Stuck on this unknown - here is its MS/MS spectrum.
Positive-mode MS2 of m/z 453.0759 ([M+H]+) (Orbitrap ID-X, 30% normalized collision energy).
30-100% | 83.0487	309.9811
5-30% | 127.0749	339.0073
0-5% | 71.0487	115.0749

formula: C17H19F3N2O5S2
groups: sulfonamide, piperidine, thiophene, trifluoromethyl
smiles: Cc1sc(C)c(S(=O)(=O)N2CCC3(CC2)OCCO3)c1-c1cc(C(F)(F)F)on1
